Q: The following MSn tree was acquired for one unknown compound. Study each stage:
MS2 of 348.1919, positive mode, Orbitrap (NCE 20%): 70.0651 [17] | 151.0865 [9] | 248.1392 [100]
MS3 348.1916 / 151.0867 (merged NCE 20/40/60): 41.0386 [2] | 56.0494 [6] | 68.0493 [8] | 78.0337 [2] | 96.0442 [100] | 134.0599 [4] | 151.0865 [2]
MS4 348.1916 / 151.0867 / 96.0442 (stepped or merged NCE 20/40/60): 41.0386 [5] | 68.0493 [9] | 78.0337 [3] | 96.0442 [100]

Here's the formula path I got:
C18H26N3O4+, minus C10H15NO3 gives C8H11N2O+, minus C3H5N gives C5H6NO+
1. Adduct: [M+H]+
2. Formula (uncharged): C18H25N3O4
3. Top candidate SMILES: CC(C)(C)OC(=O)N1CCCC1C(=O)N1CC(Oc2cccnc2)C1
